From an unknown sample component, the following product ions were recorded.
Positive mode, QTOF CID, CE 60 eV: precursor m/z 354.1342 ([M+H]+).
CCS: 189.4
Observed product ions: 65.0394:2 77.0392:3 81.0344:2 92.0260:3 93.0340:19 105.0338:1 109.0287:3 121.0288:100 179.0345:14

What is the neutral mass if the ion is [M+H]+? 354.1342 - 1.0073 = 353.1269 Da.
Of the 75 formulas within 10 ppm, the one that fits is C20H19NO5 (+1.7 ppm, RDBE 12).
Assign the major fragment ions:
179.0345 C9H7O4+, loss of C11H13NO
121.0288 C7H5O2+, loss of C13H15NO3
93.0340 C6H5O+, loss of C14H15NO4
Portions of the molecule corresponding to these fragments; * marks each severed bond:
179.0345 *C(=O)c1ccc(OCC(=O)O)cc1
121.0288 *Oc1ccc(C(*)=O)cc1
93.0340 *Oc1ccc(*)cc1
Annotated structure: 2-[4-({3H-spiro[2-benzofuran-1,3'-pyrrolidin]-1'-yl}carbonyl)phenoxy]acetic acid (C20H19NO5), O=C(O)COc1ccc(C(=O)N2CCC3(C2)OCc2ccccc23)cc1
